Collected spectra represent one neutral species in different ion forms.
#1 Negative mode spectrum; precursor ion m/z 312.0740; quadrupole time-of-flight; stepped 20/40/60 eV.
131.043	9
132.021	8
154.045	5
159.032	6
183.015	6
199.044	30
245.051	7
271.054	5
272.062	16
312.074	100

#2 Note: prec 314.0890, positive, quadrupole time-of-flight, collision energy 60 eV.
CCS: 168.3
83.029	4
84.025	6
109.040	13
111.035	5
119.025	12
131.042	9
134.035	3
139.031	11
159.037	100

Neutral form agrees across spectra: 313.0813 from 312.0740 as [M-H]-; 313.0817 from 314.0890 as [M+H]+.
formula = C12H13F2N5OS
fragments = from the [M-H]- precursor, 272.062 C12H10N5OS-, 245.051 C11H9N4OS-, 132.021 C6H2N3O-, 131.043 C5H5F2N2-
smiles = Cn1ncc(C(=O)Nc2nc(C3(C)CC3)ns2)c1C(F)F
